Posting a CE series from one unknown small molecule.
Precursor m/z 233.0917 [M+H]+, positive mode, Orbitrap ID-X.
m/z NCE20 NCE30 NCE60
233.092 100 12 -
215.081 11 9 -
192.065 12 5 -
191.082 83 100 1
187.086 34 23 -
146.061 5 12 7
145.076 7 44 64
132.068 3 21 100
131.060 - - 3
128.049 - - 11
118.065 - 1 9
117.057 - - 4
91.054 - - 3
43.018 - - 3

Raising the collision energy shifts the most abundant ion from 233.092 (C12H13N2O3+) to 132.068 (C8H8N2+).
Molecular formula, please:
C12H12N2O3
Which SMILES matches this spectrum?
CC(=O)Nc1cccc2c1ccn2CC(=O)O
